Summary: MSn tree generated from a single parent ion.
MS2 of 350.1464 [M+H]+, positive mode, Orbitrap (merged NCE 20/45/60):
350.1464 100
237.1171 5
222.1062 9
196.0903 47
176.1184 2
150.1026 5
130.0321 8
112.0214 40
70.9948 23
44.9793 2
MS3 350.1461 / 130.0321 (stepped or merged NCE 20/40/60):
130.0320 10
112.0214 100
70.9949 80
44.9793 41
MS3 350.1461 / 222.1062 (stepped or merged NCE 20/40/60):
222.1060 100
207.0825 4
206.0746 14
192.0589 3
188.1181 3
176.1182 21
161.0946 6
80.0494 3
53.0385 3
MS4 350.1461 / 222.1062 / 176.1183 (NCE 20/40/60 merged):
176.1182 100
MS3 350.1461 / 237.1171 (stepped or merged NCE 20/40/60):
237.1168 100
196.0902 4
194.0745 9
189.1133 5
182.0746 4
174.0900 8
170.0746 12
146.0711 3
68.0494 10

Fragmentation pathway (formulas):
C16H24N5S2+, minus C5H8N2S gives C11H16N3S+, minus CH2S gives C10H14N3+
C16H24N5S2+, minus C5H7NS gives C11H17N4S+
- Suggest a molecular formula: C16H23N5S2
- Propose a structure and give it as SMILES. CCc1cc(N2CCN(Cc3csc(C)n3)CC2)nc(SC)n1
